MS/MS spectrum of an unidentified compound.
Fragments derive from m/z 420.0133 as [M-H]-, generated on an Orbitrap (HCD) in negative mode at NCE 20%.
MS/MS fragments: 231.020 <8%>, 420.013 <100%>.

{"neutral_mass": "421.0200", "precursor_ion": "C15H13F3N3O2S3-", "formula": "C15H14F3N3O2S3", "rdbe": "9", "groups": "sulfonamide, thiophene, pyrazole, trifluoromethyl", "name": "2-METHYL-N-[2-(THIOPHEN-2-YL)ETHYL]-5-[5-(TRIFLUOROMETHYL)-1H-PYRAZOL-3-YL]THIOPHENE-3-SULFONAMIDE", "smiles": "Cc1sc(-c2cc(C(F)(F)F)[nH]n2)cc1S(=O)(=O)NCCc1cccs1"}
